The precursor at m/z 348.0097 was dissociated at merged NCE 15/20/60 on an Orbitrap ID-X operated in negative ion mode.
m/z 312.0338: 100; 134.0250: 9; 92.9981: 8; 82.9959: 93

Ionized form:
[M+Cl]-
Monoisotopic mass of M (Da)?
313.0409
Possible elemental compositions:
C19H8ClN3 (-1.2 ppm), C16H11NO4S (-1.9 ppm), C6H15ClF3N5S2 (-2.1 ppm), C10H14Cl2FN3O3 (+2.2 ppm), C14H5F2N5O2 (-2.7 ppm); 33 CHNOPSFCl formulas within 5 ppm
Based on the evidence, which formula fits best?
C16H11NO4S
Write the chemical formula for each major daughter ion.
312.0338 C16H10NO4S-, 134.0250 C7H4NO2-, 92.9981 C5HO2-, 82.9959 C4H3S-
NEUTRAL_LOSSES:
ClH (hydrogen chloride) to 312.0338
Enter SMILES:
O=C(Oc1cccc(NC(=O)c2cccs2)c1)c1ccco1
